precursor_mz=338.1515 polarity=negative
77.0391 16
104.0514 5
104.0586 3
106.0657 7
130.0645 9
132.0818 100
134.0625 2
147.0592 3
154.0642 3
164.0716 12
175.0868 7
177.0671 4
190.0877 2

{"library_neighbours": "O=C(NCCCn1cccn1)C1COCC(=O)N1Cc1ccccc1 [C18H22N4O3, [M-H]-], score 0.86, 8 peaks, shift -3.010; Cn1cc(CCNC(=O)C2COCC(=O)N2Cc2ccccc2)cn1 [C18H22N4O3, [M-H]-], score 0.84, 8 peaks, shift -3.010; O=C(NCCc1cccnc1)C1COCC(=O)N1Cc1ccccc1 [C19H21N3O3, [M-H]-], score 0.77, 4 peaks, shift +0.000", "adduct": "[M-H]-", "formula": "C19H21N3O3", "fragments": "164.0716 C9H10NO2-, 132.0818 C9H10N-, 77.0391 C6H5-", "smiles": "Cc1ccc(CNC(=O)C2COCC(=O)N2Cc2ccccc2)cn1", "instrument": "Bruker timsTOF Pro 2", "collision_energy": "40 eV", "ccs": "192.3"}
